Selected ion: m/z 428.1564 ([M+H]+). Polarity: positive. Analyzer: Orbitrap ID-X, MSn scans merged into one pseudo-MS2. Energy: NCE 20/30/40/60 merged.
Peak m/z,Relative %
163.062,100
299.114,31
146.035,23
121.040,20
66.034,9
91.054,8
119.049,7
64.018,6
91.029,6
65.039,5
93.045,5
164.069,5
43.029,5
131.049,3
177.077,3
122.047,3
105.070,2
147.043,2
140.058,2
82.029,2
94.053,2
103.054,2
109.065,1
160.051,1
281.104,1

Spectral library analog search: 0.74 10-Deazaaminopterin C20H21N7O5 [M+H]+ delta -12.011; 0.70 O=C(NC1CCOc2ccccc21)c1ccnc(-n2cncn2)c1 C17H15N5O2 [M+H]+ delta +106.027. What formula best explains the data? C20H21N5O6. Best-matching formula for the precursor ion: C20H22N5O6+. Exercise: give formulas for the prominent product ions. 163.062 C7H7N4O+; 146.035 C7H4N3O+; 66.034 C4H4N+. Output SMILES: c1(C(=O)NC(CCC(=O)O)C(=O)O)ccc(CCc2c[nH]c3[nH]c(N)nc(=O)c23)cc1.
